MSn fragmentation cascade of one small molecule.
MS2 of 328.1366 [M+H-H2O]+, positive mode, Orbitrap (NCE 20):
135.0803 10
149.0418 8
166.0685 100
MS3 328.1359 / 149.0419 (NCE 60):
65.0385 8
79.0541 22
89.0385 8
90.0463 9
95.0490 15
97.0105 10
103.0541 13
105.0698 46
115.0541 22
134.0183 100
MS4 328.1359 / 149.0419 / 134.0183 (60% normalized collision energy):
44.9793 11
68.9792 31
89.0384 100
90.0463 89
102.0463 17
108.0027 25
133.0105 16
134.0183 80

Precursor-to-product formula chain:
C19H22NO2S+, minus C10H13NO2 gives C9H9S+, minus CH3 gives C8H6S+
formula: C19H23NO3S
smiles: CCOc1ccc(CC(=O)NCC(O)(c2cccs2)C2CC2)cc1
